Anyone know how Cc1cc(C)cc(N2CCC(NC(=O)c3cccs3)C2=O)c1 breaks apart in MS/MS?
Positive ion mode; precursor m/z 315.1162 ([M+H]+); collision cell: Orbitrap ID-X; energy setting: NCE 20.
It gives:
Major, > 30 % at m/z 188.1069, 315.1160, 110.9898, 297.1056.
Moderate, 5–30 % at m/z 269.1107.
Minor, ≤ 5 % at m/z 146.0599.
